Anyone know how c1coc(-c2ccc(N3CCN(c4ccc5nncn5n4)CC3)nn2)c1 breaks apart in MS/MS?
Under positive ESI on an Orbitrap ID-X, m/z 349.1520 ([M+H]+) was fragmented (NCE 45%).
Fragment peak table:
214.097 ... 100% C12H12N3O+
188.082 ... 78% C10H10N3O+
162.077 ... 28% C7H8N5+
349.152 ... 11% C17H17N8O+
121.050 ... 9% C5H5N4+
174.066 ... 5% C9H8N3O+
186.066 ... 4% C10H8N3O+
107.060 ... 4%
